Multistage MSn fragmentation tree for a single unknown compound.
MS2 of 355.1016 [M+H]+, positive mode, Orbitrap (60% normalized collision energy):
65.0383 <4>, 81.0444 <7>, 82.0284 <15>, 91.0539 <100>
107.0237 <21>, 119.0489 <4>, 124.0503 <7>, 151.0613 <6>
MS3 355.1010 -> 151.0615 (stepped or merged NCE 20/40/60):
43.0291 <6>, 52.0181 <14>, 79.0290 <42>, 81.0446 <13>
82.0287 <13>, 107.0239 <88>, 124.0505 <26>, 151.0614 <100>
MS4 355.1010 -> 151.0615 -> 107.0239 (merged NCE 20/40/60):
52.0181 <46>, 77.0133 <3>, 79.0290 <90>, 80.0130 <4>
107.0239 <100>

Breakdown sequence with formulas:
C15H14F3N4O3+ -(C9H7F3O2)-> C6H7N4O+ -(CH4N2)-> C5H3N2O+
Formula: C15H13F3N4O3
Smiles: Cc1noc2ncnc(NC(CO)c3ccccc3OC(F)(F)F)c12
